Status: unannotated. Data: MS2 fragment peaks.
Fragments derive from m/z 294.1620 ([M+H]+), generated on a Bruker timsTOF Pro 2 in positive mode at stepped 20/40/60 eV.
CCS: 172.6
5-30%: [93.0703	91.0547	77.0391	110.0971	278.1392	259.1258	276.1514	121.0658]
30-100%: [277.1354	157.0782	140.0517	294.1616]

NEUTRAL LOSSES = H3N (ammonia) to 277.1354
FORMULA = C15H20FN3O2
NAME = 6-amino-N-[(3-fluoro-4-methoxypyridin-2-yl)methyl]bicyclo[3.2.0]heptane-3-carboxamide
SMILES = COc1ccnc(CNC(=O)C2CC3CC(N)C3C2)c1F
